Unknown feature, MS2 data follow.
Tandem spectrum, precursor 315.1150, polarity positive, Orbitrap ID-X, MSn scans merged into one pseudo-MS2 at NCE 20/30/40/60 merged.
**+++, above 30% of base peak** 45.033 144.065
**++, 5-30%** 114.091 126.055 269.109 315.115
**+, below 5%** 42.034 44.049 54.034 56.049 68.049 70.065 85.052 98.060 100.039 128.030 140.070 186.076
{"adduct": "[M+H]+", "formula": "C14H16F2N2O4", "rdbe": "7", "smiles": "O=C(CC(C(=O)O)N1CCOCC1)Nc1ccc(F)cc1F"}
